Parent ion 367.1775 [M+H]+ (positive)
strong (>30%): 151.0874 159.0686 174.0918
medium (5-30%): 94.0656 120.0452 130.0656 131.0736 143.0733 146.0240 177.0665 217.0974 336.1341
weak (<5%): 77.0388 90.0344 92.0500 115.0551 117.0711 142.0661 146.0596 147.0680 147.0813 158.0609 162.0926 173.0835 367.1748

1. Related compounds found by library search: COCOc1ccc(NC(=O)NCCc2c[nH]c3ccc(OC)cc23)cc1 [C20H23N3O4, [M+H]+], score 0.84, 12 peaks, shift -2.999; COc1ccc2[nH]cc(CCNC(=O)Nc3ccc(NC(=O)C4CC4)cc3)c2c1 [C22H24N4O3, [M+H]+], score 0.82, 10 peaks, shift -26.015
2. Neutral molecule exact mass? 366.1692
3. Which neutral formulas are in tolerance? C19H27ClN2O3 (-2.2 ppm), C20H22N4O3 (+2.8 ppm), C16H27FO8 (+3.4 ppm), C18H19FN8 (-4.0 ppm), C17H26N4O3S (-6.4 ppm); 61 CHNOPSFCl formulas within 10 ppm
4. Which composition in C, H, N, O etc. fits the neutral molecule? C20H22N4O3
5. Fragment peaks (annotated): 217.0974 C12H13N2O2+, 174.0918 C11H12NO+, 151.0874 C8H11N2O+, 131.0736 C9H9N+, 120.0452 C7H6NO+
6. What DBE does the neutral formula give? 12
7. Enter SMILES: N(C(=O)NCCc1c[nH]c2ccc(OC)cc12)c1ccc(C(=O)NC)cc1
8. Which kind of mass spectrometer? Bruker timsTOF Pro 2
9. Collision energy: 20/40/60 eV combined
10. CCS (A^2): 182.9
